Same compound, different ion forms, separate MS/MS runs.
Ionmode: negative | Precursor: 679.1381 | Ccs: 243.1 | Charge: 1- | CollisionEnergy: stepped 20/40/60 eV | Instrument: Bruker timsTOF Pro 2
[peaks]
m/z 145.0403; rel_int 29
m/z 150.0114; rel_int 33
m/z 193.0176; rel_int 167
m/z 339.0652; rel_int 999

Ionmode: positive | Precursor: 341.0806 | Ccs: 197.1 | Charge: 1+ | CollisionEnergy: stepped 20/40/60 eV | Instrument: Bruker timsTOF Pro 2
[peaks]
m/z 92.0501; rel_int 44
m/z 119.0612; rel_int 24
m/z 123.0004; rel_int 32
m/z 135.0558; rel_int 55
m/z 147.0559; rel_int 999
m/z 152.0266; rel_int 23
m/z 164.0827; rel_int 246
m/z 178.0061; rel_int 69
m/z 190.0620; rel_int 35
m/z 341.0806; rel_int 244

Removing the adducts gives 340.0727 from 679.1381 as [2M-H]-; 340.0733 from 341.0806 as [M+H]+.
FORMULA	C17H13ClN4O2
FRAGMENTS	from the [2M-H]- precursor, 339.0652 C17H12ClN4O2-, 193.0176 C9H6ClN2O-, 150.0114 C8H5ClN-
SMILES	O=C(NCc1ccc2[nH]c(=O)[nH]c2c1)c1cc2ccc(Cl)cc2[nH]1
